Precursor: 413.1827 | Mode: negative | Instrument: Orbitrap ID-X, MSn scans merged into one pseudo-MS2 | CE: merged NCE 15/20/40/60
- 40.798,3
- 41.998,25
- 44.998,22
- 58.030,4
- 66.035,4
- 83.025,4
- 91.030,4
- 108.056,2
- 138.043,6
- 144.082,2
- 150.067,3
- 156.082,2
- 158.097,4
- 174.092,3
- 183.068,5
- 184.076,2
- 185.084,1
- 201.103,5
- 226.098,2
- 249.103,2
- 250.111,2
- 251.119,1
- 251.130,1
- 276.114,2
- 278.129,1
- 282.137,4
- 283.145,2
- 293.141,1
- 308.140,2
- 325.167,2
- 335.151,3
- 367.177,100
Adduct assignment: [M+HCOO]-. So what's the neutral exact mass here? 368.1848. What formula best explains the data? C20H24N4O3. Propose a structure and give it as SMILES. CCc1cccc2c(CC(=O)N3CC(OC)CC3c3nnc(C)o3)c[nH]c12.
